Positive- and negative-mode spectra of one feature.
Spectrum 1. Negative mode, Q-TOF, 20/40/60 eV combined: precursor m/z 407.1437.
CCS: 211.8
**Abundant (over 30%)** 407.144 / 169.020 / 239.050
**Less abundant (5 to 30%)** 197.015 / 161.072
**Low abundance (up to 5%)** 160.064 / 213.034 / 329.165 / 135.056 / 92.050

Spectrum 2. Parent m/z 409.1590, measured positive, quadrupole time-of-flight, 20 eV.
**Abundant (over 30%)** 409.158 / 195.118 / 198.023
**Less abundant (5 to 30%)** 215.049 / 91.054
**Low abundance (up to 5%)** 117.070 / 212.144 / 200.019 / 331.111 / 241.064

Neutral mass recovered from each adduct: 408.1510 from 407.1437 as [M-H]-; 408.1517 from 409.1590 as [M+H]+.
FORMULA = C23H24N2O3S
FRAGMENTS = from the [M-H]- precursor, 329.165 C22H21N2O-; 213.034 C8H9N2O3S-; 169.020 C7H7NO2S-; 161.072 C9H9N2O-; 160.064 C9H8N2O-
SMILES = CC(NC(=O)c1ccc(NS(C)(=O)=O)cc1)C(c1ccccc1)c1ccccc1
